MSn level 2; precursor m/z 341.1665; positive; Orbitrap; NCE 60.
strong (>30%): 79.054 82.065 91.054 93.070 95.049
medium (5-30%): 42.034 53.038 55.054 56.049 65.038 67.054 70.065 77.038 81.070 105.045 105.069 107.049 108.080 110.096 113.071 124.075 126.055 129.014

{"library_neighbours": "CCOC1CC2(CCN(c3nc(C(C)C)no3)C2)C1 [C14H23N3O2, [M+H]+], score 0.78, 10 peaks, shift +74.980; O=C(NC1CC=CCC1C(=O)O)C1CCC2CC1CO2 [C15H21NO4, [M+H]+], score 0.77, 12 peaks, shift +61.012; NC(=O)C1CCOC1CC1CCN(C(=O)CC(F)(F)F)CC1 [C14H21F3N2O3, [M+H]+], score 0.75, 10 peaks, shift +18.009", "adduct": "[M+H]+", "formula": "C17H22F2N2O3", "smiles": "CC(COc1ccc(F)cc1F)NC(=O)N1CCC2(CCO2)CC1"}
